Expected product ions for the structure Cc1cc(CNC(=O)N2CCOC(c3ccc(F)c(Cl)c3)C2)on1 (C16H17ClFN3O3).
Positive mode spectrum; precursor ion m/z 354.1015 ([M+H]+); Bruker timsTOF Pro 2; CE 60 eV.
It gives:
High (>30%): 101.039 [C8H5+]	135.051	136.056 [C8H7FN+]	137.064 [C8H8FN+]	143.006 [C7H5ClF+]	146.053 [C10H7F+]	148.056 [C9H7FN+]	171.025
